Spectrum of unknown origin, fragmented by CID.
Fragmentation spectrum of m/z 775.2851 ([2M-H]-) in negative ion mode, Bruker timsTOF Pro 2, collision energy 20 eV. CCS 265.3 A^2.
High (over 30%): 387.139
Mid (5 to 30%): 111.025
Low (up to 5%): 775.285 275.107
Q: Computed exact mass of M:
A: 388.1468
Q: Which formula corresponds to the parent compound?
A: C17H25FN2O5S
Q: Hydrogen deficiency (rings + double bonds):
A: 6
Q: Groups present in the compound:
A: carboxylic acid, tertiary amine, sulfonamide, benzene ring, piperidine, aryl fluoride
Q: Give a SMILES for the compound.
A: CCS(=O)(=O)N1CCC(N(CCOc2ccccc2F)CC(=O)O)CC1
